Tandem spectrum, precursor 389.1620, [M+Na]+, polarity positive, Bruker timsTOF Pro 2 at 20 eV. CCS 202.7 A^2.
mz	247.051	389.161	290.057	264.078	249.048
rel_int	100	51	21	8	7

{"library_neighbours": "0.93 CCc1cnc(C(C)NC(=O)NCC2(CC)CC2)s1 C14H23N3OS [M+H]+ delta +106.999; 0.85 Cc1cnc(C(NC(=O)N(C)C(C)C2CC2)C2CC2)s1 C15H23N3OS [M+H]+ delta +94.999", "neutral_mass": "366.1726", "candidate_formulas": "C17H26N4O3S (+0.6 ppm), C13H26N4O8 (-6.2 ppm), C17H23FN4O4 (+6.7 ppm); 64 CHNOPSFCl formulas within 10 ppm", "formula": "C17H26N4O3S", "fragments": "290.057 C11H13N3NaO3S+, 264.078 C10H15N3NaO2S+, 247.051 C10H12N2NaO2S+", "groups": "amide, imide, urea, thioether, pyrimidine", "smiles": "CCCc1cc(O)nc(SC(C)C(=O)NC(=O)NC2CCCCC2)n1"}
